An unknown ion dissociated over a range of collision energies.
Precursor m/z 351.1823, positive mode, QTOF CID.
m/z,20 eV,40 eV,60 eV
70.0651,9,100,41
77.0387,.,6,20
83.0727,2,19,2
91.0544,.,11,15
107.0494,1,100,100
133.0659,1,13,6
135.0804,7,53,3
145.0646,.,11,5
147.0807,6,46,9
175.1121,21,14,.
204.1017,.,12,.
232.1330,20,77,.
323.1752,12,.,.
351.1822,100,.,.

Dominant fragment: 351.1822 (C20H23N4O2+) at low energy, 107.0494 (C7H7O+) at high energy.
- How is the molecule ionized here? [M+H]+
- Fragment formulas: 232.1330 C14H18NO2+; 204.1017 C12H14NO2+; 175.1121 C12H15O+; 147.0807 C10H11O+; 145.0646 C10H9O+; 135.0804 C9H11O+; 133.0659 C9H9O+; 107.0494 C7H7O+
- Which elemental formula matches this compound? C20H22N4O2
- What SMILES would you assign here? C(C(=O)N1CCCC1c1ccc(OCC)cc1)n1nnc2ccccc21
